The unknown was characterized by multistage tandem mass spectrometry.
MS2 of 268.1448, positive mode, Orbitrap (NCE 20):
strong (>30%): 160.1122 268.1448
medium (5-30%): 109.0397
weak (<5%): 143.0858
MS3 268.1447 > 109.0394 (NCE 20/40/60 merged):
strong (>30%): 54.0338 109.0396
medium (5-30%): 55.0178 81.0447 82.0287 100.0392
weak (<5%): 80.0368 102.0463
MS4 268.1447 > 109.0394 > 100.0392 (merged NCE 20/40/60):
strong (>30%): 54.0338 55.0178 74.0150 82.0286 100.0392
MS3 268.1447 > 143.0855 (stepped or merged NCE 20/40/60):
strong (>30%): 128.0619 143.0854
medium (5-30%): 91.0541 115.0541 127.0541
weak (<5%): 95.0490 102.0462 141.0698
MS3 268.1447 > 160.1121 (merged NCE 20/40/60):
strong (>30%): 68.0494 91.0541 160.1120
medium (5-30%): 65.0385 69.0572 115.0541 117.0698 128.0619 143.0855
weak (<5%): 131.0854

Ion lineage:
C16H18N3O+ -(C11H13N)-> C5H5N2O+
C16H18N3O+ -(C5H7N3O)-> C11H11+
C16H18N3O+ -(C5H4N2O)-> C11H14N+
{"adduct": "[M+H]+", "formula": "C16H17N3O", "smiles": "O=C(c1ccnnc1)N1CCC(Cc2ccccc2)C1"}
